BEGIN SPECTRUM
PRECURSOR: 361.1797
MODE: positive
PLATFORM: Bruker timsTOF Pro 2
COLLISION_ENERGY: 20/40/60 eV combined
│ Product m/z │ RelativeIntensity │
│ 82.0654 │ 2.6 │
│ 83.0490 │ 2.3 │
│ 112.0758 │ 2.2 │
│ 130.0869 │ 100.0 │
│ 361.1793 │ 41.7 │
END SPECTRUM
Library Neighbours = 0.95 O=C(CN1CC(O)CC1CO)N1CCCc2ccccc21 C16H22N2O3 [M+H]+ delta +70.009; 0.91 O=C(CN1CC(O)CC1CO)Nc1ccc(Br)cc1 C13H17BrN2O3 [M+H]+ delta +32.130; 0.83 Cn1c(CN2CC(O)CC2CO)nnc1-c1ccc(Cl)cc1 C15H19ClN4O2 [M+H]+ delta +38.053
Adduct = [M+H]+
Formula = C16H28N2O5S
Precursor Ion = C16H29N2O5S+
Rdbe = 4
Groups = amide; sulfone; alcohol; tertiary amine; pyrrolidine
Smiles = O=C(CN1CC(O)CC1CO)N(C1CCCC1)C1CCS(=O)(=O)C1
